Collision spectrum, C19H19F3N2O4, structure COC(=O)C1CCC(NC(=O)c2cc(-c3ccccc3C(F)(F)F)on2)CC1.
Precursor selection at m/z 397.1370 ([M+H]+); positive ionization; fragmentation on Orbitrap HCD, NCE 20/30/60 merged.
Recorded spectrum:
81.070 1.00
258.037 0.40
257.053 0.38
365.110 0.23
173.021 0.20
79.054 0.13
141.091 0.13
109.064 0.09
